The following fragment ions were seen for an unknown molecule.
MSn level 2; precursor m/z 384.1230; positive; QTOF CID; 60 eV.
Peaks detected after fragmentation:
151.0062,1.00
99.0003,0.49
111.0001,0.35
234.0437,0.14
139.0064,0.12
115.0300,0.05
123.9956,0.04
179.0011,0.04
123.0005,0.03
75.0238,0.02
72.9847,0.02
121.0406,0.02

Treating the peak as [M+H]+ leaves a neutral of 384.1230 - 1.0073 = 383.1157 Da.
131 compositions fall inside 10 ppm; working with C19H18ClN5O2 (+2.1 ppm; RDBE 13).
Proposed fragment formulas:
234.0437 C11H9ClN3O+, loss of C8H10N2O
115.0300 C7H3N2+, loss of C12H16ClN3O2
111.0001 C6H4Cl+, loss of C13H15N5O2
Answer: C19H18ClN5O2, CCc1nc(C(=O)N2CC(C)Oc3ncccc32)nn1-c1ccccc1Cl
